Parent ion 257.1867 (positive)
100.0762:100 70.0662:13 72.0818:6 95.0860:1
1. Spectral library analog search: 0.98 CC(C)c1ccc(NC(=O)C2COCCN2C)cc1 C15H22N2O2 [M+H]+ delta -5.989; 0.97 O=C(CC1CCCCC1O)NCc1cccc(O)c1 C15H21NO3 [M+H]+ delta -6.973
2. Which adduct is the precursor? [M+H]+
3. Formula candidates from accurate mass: C13H24N2O3 (+2.9 ppm), C11H21FN6 (-6.8 ppm), C13H24F4 (-7.8 ppm)
4. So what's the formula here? C13H24N2O3
5. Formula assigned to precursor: C13H25N2O3+
6. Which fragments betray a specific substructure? 100.0762 = methylene-morpholinium
7. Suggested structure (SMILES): O=C(CN1CCOCC1)NCC1(O)CCCCC1
8. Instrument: Bruker timsTOF Pro 2
9. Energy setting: 60 eV
10. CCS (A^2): 166.2
